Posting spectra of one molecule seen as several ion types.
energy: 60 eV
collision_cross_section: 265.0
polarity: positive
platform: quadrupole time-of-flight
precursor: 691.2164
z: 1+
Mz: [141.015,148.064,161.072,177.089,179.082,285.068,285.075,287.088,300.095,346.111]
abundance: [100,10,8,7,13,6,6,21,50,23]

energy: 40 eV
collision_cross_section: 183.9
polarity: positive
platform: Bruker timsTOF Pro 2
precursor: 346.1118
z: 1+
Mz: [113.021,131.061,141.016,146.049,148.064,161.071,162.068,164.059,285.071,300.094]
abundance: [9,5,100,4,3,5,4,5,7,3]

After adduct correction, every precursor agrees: 345.1046 from 691.2164 as [2M+H]+, 345.1045 from 346.1118 as [M+H]+.
Give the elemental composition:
C16H13F2N5O2
Formula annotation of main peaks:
from the [2M+H]+ precursor, 346.111 C16H14F2N5O2+; 141.015 C7H3F2O+
Annotation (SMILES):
COc1ccc(NC(=O)c2ccc(F)cc2F)cc1-n1nnnc1C
